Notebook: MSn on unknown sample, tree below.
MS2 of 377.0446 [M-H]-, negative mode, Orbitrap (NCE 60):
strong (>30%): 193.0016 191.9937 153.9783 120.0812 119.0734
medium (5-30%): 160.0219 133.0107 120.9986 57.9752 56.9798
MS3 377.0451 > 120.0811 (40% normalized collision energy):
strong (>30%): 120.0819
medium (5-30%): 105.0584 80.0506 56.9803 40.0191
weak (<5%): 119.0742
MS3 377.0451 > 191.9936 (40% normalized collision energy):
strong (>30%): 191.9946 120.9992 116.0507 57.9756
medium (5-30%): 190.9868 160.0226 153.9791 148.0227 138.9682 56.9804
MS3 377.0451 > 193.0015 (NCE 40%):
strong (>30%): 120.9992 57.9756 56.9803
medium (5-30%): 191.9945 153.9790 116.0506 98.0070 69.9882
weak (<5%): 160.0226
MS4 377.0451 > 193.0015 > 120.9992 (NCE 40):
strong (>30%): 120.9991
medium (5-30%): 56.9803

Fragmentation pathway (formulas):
C17H17N2O2S3- -(C9H7NO2S3)-> C8H10N-
C17H17N2O2S3- -(C8H11NO2S)-> C9H6NS2-
C17H17N2O2S3- -(C8H10NO2S)-> C9H7NS2- -(C3H4S)-> C6H3NS-
1. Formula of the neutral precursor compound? C17H18N2O2S3
2. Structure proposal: Cc1cc(C)cc(NS(=O)(=O)c2cc(-c3nc(C)cs3)sc2C)c1
